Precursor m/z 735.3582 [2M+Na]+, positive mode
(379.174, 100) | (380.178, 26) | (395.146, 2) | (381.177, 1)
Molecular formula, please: C19H24N4O3
Deduce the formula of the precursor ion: C38H48N8NaO6+
Instrument: Bruker timsTOF Pro 2
Energy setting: 20/40/60 eV combined
CCS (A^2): 259.1
